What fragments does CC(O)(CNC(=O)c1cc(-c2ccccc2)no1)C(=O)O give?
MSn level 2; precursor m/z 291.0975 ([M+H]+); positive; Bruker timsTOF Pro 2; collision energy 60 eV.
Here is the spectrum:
77.039 <999> C6H5+
89.039 <225>
104.050 <22>
116.050 <420> C8H6N+
144.045 <288> C9H6NO+
Ion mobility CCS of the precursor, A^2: 169.5
